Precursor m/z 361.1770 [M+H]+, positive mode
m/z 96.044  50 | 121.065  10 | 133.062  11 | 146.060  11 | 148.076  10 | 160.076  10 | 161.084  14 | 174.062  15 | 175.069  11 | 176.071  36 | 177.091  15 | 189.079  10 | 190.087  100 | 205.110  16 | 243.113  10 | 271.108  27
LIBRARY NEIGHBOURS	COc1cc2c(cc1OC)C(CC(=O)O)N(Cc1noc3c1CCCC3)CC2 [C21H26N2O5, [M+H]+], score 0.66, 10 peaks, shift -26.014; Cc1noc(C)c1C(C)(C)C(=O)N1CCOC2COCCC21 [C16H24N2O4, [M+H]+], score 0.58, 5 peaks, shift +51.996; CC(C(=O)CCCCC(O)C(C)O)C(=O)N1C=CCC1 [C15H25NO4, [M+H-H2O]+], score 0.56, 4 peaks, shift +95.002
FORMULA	C19H24N2O5
FRAGMENTS	271.108 C15H15N2O3+, 205.110 C12H15NO2+, 190.087 C11H12NO2+, 176.071 C10H10NO2+, 96.044 C5H6NO+
DIAGNOSTIC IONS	121.065 = methoxybenzyl
SMILES	COC(=O)CC1c2cc(OC)c(OC)cc2CCN1Cc1cc(C)on1
INSTRUMENT	Bruker timsTOF Pro 2
COLLISION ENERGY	60 eV
CCS	188.5
